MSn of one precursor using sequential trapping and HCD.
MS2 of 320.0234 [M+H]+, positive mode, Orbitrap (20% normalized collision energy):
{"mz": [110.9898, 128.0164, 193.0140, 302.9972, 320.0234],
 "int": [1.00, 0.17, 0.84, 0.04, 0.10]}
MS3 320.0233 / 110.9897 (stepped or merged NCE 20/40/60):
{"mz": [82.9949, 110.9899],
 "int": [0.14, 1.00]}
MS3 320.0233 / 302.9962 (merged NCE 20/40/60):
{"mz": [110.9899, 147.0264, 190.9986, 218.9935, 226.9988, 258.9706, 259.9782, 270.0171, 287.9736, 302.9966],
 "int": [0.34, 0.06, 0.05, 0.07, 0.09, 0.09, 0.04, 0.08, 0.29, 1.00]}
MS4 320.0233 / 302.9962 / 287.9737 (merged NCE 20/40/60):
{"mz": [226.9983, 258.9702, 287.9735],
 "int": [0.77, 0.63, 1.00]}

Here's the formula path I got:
C15H14NOS3+, minus C10H11NS2 gives C5H3OS+
C15H14NOS3+, minus H3N gives C15H11OS3+, minus CH3 gives C14H8OS3+
FORMULA	C15H13NOS3
SMILES	O=C(NCCc1ccc(-c2cccs2)s1)c1cccs1
